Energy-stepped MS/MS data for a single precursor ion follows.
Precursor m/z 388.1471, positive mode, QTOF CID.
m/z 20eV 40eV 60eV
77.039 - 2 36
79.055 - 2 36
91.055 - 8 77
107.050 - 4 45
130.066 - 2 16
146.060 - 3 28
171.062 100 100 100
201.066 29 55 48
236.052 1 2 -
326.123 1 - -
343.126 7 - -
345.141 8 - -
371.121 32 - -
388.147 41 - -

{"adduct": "[M+H]+", "fragments": "371.121 C20H17F2N2O3+; 201.066 C11H9N2O2+; 171.062 C9H9F2O+; 146.060 C9H8NO+; 107.050 C7H7O+; 79.055 C6H7+; 77.039 C6H5+", "formula": "C20H19F2N3O3", "smiles": "Cc1ccc(-n2[nH]c(C(=O)NCc3cccc(OCC(F)F)c3)cc2=O)cc1", "name": "N-{[3-(2,2-difluoroethoxy)phenyl]methyl}-1-(4-methylphenyl)-5-oxo-2,5-dihydro-1H-pyrazole-3-carboxamide"}
